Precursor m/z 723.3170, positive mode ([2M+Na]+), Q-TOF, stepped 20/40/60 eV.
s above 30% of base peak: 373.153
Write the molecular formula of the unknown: C21H22N2O3. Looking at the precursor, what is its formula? C42H44N4NaO6+. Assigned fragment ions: 373.153 C21H22N2NaO3+.
